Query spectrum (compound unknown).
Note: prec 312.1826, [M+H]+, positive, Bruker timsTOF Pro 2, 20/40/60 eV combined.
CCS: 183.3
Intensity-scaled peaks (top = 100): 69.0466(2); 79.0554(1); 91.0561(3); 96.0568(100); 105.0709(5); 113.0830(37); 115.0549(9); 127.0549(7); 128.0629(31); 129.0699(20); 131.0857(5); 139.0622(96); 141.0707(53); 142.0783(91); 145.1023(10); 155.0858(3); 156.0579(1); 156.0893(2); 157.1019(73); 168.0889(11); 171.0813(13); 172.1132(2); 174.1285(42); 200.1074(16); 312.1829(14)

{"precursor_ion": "C17H22N5O+", "fragments": "142.0783 C11H10+, 139.0622 C5H7N4O+, 96.0568 C4H6N3+", "formula": "C17H21N5O", "rdbe": "10", "groups": "urea; benzene ring", "smiles": "Cc1cccc(C2=CCN(C(=O)NCc3ncn(C)n3)CC2)c1"}
